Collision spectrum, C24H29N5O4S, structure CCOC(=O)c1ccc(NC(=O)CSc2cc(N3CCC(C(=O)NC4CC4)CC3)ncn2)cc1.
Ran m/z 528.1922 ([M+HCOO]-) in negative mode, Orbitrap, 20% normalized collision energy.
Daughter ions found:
181.0315 = 6.8 [C7H7N3OS-]
221.0261 = 15.8
286.1287 = 4.9
291.1267 = 9.7
317.1055 = 34.4
408.2026 = 7.9
482.1844 = 100.0 [C24H28N5O4S-]
